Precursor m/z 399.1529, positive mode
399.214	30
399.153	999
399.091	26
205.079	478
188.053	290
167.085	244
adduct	[M+H]+
formula	C25H22N2OS
name	2,2-diphenyl-N-[2-(2-phenyl-1,3-thiazol-4-yl)ethyl]acetamide
smiles	O=C(NCCc1csc(-c2ccccc2)n1)C(c1ccccc1)c1ccccc1
instrument	Orbitrap ID-X
collision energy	20% (normalized)
